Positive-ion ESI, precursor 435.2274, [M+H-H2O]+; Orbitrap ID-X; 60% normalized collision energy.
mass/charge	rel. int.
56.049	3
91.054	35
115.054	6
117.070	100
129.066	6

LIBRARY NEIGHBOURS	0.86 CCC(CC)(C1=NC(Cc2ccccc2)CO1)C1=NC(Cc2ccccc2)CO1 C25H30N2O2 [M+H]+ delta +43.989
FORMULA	C26H32N2O5
FRAGMENTS	129.066 C5H9N2O2+, 117.070 C9H9+, 115.054 C9H7+, 91.054 C7H7+
DIAGNOSTIC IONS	91.054 = benzyl/tropylium
NAME	Delapril
SMILES	CCOC(=O)C(CCc1ccccc1)NC(C)C(=O)N(CC(=O)O)C1Cc2ccccc2C1
